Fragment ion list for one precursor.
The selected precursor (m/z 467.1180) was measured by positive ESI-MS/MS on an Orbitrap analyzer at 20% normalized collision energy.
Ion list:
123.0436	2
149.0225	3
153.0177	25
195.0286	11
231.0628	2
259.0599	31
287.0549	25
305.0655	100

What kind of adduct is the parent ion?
[M+H]+
Predicted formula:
C21H22O12
So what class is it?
Phenylpropanoids and polyketides > Flavonoids
Predicted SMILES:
O=C1c2c(O)cc(OC3OC(CO)C(O)C(O)C3O)cc2OC(c2ccc(O)c(O)c2)C1O
Q: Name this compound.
Taxifolin 7-glucoside
